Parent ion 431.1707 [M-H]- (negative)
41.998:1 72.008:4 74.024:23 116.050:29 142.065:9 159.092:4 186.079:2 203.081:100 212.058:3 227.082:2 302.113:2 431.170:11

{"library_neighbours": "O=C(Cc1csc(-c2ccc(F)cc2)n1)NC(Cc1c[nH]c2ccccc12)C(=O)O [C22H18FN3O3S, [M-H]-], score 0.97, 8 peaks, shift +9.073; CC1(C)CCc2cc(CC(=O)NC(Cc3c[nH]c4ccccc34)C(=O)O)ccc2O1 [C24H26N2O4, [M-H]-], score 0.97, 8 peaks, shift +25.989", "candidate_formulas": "C11H29ClN10O4S (-0.6 ppm), C20H28N6OS2 (+3.2 ppm), C24H24N4O4 (-4.1 ppm); 85 CHNOPSFCl formulas within 5 ppm", "formula": "C24H24N4O4", "precursor_ion": "C24H23N4O4-", "class": "Organic acids and derivatives / Carboxylic acids and derivatives", "groups": "carboxylic acid; amide; methoxy; benzene ring; indole; pyrazole", "smiles": "C(=O)(Cc1c(-c2ccc(OC)cc2)n[nH]c1C)NC(Cc1c[nH]c2ccccc12)C(=O)O", "instrument": "Orbitrap ID-X", "collision_energy": "merged NCE 20/30/60"}
